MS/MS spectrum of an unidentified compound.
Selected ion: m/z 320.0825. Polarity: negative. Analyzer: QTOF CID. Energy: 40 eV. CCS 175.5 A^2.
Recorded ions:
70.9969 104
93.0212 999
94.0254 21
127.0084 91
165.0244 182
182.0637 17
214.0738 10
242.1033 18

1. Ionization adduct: [M-H]-
2. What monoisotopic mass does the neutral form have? 321.0896
3. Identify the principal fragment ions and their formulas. 165.0244 C6H5N4S-
4. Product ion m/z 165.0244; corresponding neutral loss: C7H9NO3
5. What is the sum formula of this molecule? C13H15N5O3S
6. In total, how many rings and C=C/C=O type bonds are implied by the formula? 9
7. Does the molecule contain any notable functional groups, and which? carboxylic acid; amide; piperidine; thiazole
8. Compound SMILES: Cc1nc(-c2nnc[nH]2)sc1C(=O)N1CCCCC1C(=O)O
